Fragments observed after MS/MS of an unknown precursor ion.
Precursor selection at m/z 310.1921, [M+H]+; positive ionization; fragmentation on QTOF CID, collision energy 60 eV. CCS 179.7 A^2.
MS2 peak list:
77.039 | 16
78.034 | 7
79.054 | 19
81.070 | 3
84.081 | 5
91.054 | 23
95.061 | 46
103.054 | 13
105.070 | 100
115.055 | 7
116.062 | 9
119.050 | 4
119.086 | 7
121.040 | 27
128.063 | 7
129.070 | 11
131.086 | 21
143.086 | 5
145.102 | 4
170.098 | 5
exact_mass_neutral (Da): 309.1841. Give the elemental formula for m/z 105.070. C8H9+. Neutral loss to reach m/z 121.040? C13H19N. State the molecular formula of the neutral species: C19H23N3O. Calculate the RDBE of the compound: 10. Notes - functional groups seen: urea; benzene ring; pyridine. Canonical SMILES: Cc1cccc(C2CCCCCN2C(=O)Nc2ccncc2)c1.
